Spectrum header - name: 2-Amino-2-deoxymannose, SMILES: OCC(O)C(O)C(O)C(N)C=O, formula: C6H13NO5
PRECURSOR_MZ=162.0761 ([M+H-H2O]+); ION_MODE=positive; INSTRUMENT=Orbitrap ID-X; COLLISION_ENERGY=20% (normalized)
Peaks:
abundant [> 30 %] | 60.044 [C2H6NO+], 72.044 [C3H6NO+], 84.044 [C4H6NO+], 162.076 [C6H12NO4+]
less abundant [5–30 %] | 85.028 [C4H5O2+], 96.044 [C5H6NO+], 97.028 [C5H5O2+], 98.060 [C5H8NO+], 114.055 [C5H8NO2+], 126.055 [C6H8NO2+], 127.039 [C6H7O3+], 144.065 [C6H10NO3+]
